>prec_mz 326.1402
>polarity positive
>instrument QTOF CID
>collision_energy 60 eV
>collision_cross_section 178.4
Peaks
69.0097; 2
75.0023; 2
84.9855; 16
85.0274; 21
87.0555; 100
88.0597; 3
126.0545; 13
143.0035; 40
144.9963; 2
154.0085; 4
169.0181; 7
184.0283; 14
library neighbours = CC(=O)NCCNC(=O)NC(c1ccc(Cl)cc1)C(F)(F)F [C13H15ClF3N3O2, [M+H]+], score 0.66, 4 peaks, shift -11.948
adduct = [M+H]+
formula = C12H19N7O2S
fragments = 184.0283 C5H6N5OS+, 87.0555 C3H7N2O+
smiles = Cc1nn2c(SCCNC(=O)NC(C)(C)C)nnc2nc1O
name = 3-tert-butyl-1-[2-({7-hydroxy-6-methyl-[1,2,4]triazolo[4,3-b][1,2,4]triazin-3-yl}sulfanyl)ethyl]urea
